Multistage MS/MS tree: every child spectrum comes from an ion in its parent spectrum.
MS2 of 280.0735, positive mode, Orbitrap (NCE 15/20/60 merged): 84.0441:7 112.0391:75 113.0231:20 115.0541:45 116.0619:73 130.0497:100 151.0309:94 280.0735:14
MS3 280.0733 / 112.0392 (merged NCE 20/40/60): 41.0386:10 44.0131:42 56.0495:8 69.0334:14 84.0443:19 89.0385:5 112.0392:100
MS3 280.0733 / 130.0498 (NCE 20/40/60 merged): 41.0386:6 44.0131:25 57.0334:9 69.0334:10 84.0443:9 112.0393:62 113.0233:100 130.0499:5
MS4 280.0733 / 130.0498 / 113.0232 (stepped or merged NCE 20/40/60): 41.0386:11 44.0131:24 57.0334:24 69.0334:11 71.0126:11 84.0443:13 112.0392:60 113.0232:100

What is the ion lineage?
C14H15ClNO3+, minus C9H9ClO gives C5H6NO2+
C14H15ClNO3+, minus C9H7Cl gives C5H8NO3+, minus H3N gives C5H5O3+
Adduct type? [M+H]+
Which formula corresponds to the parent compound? C14H14ClNO3
Can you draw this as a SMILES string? O=C(O)C1CC1C(=O)NC1CCc2c(Cl)cccc21
